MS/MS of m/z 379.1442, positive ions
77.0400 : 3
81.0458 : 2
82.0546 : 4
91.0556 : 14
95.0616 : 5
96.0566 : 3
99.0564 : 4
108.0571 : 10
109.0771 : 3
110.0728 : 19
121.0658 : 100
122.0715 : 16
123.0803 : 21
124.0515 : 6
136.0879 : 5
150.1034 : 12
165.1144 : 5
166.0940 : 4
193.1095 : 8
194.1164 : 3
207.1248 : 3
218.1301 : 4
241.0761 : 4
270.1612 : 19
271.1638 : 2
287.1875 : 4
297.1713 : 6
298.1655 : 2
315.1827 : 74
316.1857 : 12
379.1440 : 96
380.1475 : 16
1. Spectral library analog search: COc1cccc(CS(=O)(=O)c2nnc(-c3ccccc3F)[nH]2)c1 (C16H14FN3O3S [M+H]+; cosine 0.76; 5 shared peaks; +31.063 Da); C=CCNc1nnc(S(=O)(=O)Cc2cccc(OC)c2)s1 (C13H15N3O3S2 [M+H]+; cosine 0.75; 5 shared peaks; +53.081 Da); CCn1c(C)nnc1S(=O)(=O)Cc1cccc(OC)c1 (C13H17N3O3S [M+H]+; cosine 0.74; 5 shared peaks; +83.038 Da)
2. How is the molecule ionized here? [M+H]+
3. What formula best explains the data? C17H22N4O4S
4. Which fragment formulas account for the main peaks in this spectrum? 193.1095 C9H13N4O+, 150.1034 C8H12N3+, 124.0515 C5H6N3O+, 123.0803 C8H11O+, 121.0658 C8H9O+, 110.0728 C5H8N3+, 108.0571 C5H6N3+, 91.0556 C7H7+
5. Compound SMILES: COc1cccc(CS(=O)(=O)NC2CCCN(c3ccnn3C)C2=O)c1
6. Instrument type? Bruker timsTOF Pro 2
7. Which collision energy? stepped 20/40/60 eV
8. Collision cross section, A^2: 187.3
